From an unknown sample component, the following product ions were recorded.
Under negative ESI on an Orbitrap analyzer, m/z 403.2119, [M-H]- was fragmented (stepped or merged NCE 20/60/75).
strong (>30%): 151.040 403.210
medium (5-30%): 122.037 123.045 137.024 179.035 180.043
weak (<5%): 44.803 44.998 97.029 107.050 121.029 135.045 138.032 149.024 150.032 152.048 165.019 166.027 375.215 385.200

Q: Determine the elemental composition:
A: C23H32O6
Q: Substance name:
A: Mer NF5003B
Q: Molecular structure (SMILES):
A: CC1CCC2C(C)(C)C(O)C(O)CC2(C)C12Cc1c(O)cc(CO)c(C=O)c1O2
Q: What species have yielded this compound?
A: Stachybotrys chartarum
